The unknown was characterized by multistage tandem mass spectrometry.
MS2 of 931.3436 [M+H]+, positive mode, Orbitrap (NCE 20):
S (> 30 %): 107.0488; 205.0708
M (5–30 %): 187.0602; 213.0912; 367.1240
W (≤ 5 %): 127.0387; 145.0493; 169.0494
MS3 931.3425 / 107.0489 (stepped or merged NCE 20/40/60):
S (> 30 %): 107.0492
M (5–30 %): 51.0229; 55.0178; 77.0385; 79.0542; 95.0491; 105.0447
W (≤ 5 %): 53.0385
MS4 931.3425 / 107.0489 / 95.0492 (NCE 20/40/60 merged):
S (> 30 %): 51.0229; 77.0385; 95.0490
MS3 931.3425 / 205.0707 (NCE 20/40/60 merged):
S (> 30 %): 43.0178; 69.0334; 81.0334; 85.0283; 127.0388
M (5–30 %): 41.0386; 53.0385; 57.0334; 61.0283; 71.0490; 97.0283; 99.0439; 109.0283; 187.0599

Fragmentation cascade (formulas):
C42H59O23+, minus C34H46O17 gives C8H13O6+
- Molecular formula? C42H58O23
- Which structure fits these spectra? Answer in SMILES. c1cc(OC2OC(CO)C(O)C(O)C2O)ccc1COC(=O)CC(CC(C)C)(OC1OC(COC(C)=O)C(O)C(O)C1O)C(=O)OCc1ccc(OC2OC(CO)C(O)C(O)C2O)cc1
- Assigned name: Gymnoside III
